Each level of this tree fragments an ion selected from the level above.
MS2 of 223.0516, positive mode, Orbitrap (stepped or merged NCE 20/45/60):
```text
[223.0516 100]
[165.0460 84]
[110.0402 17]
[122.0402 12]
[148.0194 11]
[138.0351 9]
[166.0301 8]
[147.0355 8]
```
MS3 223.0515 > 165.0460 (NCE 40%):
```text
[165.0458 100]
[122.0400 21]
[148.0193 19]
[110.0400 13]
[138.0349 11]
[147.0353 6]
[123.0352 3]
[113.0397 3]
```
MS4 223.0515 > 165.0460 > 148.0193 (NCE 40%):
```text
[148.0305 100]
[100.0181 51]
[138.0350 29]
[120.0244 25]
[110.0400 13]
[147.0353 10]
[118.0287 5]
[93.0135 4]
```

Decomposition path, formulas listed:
C10H8FN2O3+ -(C2H2O2)-> C8H6FN2O+ -(H3N)-> C8H3FNO+
Question: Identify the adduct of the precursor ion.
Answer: [M+H]+
Question: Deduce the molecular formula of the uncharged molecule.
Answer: C10H7FN2O3
Question: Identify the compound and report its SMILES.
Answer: O=C(O)Cn1cnc2ccc(F)cc2c1=O
Question: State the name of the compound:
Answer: 2-(6-fluoro-4-oxo-3,4-dihydroquinazolin-3-yl)acetic acid
